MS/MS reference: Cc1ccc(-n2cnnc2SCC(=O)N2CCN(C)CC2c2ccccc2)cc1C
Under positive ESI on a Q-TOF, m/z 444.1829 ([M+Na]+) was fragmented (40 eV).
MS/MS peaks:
271.0876(100)
444.1895(79)
268.0535(52)
196.0861(7)
196.0830(7)
269.0454(6)
121.0751(5)
185.0833(5)
229.0429(5)
240.0611(5)
196.0916(4)
